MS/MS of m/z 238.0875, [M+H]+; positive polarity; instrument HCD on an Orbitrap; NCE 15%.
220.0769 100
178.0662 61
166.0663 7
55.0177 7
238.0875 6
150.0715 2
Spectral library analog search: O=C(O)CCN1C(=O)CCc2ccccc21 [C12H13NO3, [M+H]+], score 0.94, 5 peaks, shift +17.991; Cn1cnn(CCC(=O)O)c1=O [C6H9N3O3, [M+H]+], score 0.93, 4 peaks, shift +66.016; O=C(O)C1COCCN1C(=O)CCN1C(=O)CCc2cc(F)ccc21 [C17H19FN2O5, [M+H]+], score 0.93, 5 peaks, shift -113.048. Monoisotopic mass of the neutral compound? 237.0801. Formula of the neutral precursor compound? C12H12FNO3. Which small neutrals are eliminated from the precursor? H2O (water) to 220.0769; C2H4O2 (acetic acid) to 178.0662. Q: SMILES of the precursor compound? O=C(O)CCN1C(=O)CCc2cc(F)ccc21.
